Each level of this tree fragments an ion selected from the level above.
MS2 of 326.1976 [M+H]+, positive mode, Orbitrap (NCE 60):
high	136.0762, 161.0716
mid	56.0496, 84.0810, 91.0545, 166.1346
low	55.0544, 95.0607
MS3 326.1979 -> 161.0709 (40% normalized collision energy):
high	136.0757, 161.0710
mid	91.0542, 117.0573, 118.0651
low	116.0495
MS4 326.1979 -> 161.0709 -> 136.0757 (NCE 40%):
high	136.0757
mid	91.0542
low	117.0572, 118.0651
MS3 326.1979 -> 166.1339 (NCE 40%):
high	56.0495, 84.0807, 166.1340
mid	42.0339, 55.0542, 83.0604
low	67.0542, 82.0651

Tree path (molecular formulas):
C18H24N5O+ -(C9H15N3)-> C9H9N2O+
C18H24N5O+ -(C9H8N2O)-> C9H16N3+
What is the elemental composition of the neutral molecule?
C18H23N5O
Identify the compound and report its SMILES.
Cn1nccc1C1CCN(C(=O)Nc2ccc3c(n2)CCC3)CC1
